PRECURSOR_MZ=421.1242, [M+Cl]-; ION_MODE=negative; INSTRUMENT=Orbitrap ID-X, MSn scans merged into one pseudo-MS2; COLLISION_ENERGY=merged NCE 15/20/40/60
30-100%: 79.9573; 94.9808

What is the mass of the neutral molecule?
386.1543
Which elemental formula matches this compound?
C23H19FN4O
Propose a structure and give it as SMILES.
C(=O)(Cc1cccnc1)NCc1cn(-c2ccccc2)nc1-c1ccc(F)cc1
